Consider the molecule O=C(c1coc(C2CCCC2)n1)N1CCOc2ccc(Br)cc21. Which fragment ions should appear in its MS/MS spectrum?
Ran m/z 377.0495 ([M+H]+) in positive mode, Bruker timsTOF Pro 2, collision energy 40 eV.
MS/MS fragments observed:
MZ | INTENSITY | label
:-: | :-: | :-:
79.0542 | 4 | C6H7+
81.0701 | 13 | 
96.0082 | 11 | C4H2NO2+
108.0809 | 3 | C7H10N+
136.0764 | 31 | C8H10NO+
164.0710 | 100 | C9H10NO2+
182.0814 | 4 | 
